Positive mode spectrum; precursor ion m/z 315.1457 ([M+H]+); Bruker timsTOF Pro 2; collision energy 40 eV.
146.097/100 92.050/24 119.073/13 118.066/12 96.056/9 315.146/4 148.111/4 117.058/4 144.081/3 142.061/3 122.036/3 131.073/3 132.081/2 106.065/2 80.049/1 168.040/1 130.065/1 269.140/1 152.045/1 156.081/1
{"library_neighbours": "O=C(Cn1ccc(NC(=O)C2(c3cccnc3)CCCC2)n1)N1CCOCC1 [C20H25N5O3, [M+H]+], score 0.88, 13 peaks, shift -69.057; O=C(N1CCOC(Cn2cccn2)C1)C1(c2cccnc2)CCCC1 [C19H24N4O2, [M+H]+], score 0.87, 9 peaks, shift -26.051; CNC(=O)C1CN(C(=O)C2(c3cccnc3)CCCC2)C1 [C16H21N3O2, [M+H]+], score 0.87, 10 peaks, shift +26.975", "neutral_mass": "314.1379", "candidate_formulas": "C16H18N4O3 (+1.7 ppm), C14H23N2O4P (-3.6 ppm), C15H23ClN2O3 (-4.1 ppm), C11H24FN2O5P (-7.2 ppm), C11H24F2N4S2 (-8.3 ppm); 41 CHNOPSFCl formulas within 10 ppm", "formula": "C16H18N4O3", "precursor_ion": "C16H19N4O3+", "fragments": "146.097 C10H12N+; 119.073 C8H9N+; 92.050 C6H6N+", "smiles": "O=C(O)Cn1ccc(NC(=O)C2(c3cccnc3)CCCC2)n1"}
